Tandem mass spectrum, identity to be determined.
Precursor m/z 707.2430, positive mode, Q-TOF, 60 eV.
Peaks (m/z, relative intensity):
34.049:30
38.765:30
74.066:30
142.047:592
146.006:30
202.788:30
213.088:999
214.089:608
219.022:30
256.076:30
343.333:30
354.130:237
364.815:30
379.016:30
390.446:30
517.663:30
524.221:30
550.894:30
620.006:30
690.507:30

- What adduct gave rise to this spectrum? [2M+H]+
- Neutral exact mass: 353.1187
- Annotated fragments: 142.047 C7H6F2N+
- Which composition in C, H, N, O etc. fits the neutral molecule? C16H17F2N3O4
- Suggested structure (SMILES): NC(=O)C1(O)CCN(C(=O)C2CC(=O)N(c3ccc(F)cc3F)C2)C1
- Identified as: 1-[1-(2,4-difluorophenyl)-5-oxopyrrolidine-3-carbonyl]-3-hydroxypyrrolidine-3-carboxamide
